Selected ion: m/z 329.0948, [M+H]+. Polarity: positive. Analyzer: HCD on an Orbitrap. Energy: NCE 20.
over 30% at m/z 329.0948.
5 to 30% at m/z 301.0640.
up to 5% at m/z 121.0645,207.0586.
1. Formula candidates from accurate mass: C10H10F6N6 (+1.2 ppm), C17H16N2O3S (-2.0 ppm), C15H10F2N6O (-2.7 ppm); 43 CHNOPSFCl formulas within 5 ppm
2. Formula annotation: C17H16N2O3S
3. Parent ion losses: C2H4 (ethylene) to 301.0640
4. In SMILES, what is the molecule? CCOC(=O)c1sc2nc(Cc3ccccc3)[nH]c(=O)c2c1C
